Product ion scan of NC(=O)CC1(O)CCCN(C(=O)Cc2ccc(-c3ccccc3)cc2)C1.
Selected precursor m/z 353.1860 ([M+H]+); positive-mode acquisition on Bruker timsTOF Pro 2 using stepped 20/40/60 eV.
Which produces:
353.187=638 (C21H25N2O3+);
335.176=315 (C21H23N2O2+);
318.149=446 (C21H20NO2+);
167.086=999 (C13H11+);
165.071=101 (C13H9+);
159.114=200 (C7H15N2O2+);
152.063=106 (C12H8+);
142.087=97 (C7H12NO2+);
141.103=977 (C7H13N2O+);
124.076=292 (C7H10NO+);
112.076=78 (C6H10NO+);
96.081=913 (C6H10N+);
82.066=88 (C5H8N+)
Collision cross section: 187.7
